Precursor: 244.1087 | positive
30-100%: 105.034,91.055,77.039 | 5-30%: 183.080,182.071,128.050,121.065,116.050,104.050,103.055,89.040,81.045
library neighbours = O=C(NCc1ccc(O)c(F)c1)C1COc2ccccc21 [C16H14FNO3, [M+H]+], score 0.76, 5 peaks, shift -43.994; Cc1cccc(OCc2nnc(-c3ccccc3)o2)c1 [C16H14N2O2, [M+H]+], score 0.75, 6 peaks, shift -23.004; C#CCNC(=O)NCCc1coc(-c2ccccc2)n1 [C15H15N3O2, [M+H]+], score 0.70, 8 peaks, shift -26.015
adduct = [M+H]+
neutral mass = 243.1008
formula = C13H13N3O2
fragments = 182.071 C11H8N3+, 121.065 C8H9O+, 116.050 C8H6N+, 105.034 C7H5O+, 91.055 C7H7+, 89.040 C7H5+, 81.045 C4H5N2+, 77.039 C6H5+
rdbe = 9
smiles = c1cccc(C(OC)C(=O)Nc2cnccn2)c1
instrument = Bruker timsTOF Pro 2
collision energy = 60 eV
ccs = 161.0
